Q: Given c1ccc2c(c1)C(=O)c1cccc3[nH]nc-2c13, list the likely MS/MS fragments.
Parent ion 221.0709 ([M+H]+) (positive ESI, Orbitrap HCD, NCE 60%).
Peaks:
# Medium
192.0685 139.0542 164.0621 140.0494 221.0715
# Large
165.0701 166.0653
